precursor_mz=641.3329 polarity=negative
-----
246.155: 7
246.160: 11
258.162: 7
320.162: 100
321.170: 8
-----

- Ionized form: [2M-H]-
- Neutral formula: C16H23N3O4
- Which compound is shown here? 3-[4-(1,5-dimethyl-1H-pyrrole-2-carbonyl)piperazin-1-yl]oxolane-3-carboxylic acid
- What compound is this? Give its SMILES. N1(C(=O)c2ccc(C)n2C)CCN(C2(C(=O)O)CCOC2)CC1
- Instrument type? Bruker timsTOF Pro 2
- CE: 40 eV
- Collision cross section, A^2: 264.7
